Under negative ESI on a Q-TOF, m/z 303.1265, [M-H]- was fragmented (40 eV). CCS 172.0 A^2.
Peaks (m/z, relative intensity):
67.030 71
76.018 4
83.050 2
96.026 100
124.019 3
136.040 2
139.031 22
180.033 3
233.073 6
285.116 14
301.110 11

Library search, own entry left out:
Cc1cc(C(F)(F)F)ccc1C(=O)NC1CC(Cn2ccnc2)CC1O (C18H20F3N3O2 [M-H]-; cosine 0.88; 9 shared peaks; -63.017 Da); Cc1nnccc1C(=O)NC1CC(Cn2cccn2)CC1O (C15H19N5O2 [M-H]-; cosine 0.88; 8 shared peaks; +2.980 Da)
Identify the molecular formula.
C15H17FN4O2
Give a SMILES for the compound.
O=C(NC1CC(Cn2ccnc2)CC1O)c1cncc(F)c1
